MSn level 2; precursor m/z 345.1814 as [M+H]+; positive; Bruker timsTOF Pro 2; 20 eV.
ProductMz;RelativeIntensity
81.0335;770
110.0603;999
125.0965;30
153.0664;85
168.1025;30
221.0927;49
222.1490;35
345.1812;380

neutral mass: 344.1736
precursor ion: C19H25N2O4+
fragments: 221.0927 C11H13N2O3+; 168.1025 C9H14NO2+; 153.0664 C7H9N2O2+; 125.0965 C8H13O+; 110.0603 C6H8NO+; 81.0335 C5H5O+
formula: C19H24N2O4
rdbe: 9
groups: urea, furan
smiles: O=C(NC1CCCC2OCCC12)N(Cc1ccco1)Cc1ccco1
